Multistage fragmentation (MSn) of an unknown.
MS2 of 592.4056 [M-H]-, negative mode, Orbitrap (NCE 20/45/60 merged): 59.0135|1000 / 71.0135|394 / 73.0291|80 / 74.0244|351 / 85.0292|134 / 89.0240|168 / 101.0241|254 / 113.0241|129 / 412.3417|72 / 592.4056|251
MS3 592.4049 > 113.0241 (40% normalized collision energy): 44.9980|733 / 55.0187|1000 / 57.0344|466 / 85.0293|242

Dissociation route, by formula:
C30H58NO10- -(C25H53NO7)-> C5H5O3-
1. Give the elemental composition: C30H59NO10
2. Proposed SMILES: CC(O)C(CCCCCCCCCCCCCCCCC(O)C(C)NCC(=O)O)OC1OC(CO)C(O)C(O)C1O
